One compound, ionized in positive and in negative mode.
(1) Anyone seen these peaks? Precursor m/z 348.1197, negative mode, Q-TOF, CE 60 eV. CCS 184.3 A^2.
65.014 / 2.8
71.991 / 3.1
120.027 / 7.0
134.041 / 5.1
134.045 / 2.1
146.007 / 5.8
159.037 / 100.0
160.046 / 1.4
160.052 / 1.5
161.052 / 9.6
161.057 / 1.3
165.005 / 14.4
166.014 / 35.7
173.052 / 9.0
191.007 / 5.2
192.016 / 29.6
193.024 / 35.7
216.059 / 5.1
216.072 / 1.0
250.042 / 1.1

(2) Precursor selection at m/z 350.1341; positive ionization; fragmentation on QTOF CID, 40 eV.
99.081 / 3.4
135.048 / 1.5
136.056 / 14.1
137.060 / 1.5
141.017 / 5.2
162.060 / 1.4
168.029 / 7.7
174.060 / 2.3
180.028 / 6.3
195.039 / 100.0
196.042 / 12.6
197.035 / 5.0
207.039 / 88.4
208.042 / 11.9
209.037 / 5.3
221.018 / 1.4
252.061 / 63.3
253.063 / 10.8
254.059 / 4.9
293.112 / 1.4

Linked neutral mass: 349.1270 from 348.1197 as [M-H]-; 349.1268 from 350.1341 as [M+H]+
Formula: C17H20FN3O2S. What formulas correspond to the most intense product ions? from the [M+H]+ precursor, 252.061 C11H11FN3OS+; 207.039 C10H8FN2S+; 195.039 C9H8FN2S+; 180.028 C9H7FNS+; 99.081 C6H11O+. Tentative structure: CC(C)(C)CC(=O)NCC(=O)Nc1scnc1-c1ccc(F)cc1.
